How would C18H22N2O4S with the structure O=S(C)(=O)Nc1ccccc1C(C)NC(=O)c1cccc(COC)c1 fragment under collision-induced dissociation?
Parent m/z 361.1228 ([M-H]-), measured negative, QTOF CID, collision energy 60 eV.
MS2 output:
below 5%	63.9614 92.0496 121.0641 155.0057 164.0704 170.0274
5-30%	76.9691 78.9842 118.0659 196.0432
above 30% of base peak	116.0500
